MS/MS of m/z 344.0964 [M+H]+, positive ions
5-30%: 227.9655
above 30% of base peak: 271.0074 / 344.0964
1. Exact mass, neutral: 343.0895
2. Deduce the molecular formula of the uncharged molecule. C14H22BrN3O2
3. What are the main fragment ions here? 271.0074 C10H12BrN2O2+, 227.9655 C8H7BrNO2+
4. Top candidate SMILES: CCN(CC)CCNC(=O)c1cc(Br)c(N)cc1OC
5. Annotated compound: bromopride
6. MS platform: Orbitrap ID-X
7. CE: 20% (normalized)
